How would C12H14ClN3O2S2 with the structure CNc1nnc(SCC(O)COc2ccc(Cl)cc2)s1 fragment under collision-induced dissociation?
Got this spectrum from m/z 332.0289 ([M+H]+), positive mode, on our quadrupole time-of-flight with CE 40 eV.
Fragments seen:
strong (>30%): 74.0061 103.0548 [C8H7+] 132.0576 148.0004 [C3H6N3S2+]
medium (5-30%): 114.0126 [C3H4N3S+] 139.0316 [C8H8Cl+] 158.0397 172.0005 [C5H6N3S2+]
